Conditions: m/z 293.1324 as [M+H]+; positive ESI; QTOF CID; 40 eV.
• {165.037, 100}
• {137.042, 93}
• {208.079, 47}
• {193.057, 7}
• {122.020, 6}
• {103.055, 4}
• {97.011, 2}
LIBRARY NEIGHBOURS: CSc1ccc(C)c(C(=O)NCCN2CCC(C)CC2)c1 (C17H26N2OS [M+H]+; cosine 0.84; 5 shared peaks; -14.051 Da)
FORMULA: C15H20N2O2S
FRAGMENTS: 208.079 C11H14NOS+, 165.037 C9H9OS+, 137.042 C8H9S+
SMILES: CCC1C(=O)NCCN1C(=O)c1cc(SC)ccc1C
